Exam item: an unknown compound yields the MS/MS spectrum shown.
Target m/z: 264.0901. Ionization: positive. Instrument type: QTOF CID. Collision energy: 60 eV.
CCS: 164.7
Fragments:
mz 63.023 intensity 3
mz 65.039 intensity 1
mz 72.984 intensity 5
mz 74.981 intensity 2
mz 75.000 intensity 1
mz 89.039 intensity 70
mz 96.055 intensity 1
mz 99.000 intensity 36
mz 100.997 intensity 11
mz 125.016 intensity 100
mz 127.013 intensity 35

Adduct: [M+H]+
Formula: C13H14ClN3O
Smiles: CCC(=O)Nc1cnn(Cc2ccc(Cl)cc2)c1
